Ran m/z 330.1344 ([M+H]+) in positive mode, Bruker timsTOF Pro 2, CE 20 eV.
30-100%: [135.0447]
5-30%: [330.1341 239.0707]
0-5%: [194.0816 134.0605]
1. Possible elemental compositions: C15H20FNO6 (-1.0 ppm), C18H19NO5 (+2.4 ppm), C8H18ClF2N9O (-6.0 ppm), C18H20ClN3O (-7.2 ppm), C9H18F3N7OS (+7.8 ppm); 44 CHNOPSFCl formulas within 10 ppm
2. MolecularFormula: C18H19NO5
3. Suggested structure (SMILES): COC(=O)C(c1cccc(O)c1)N(C)Cc1cccc2c1OCO2
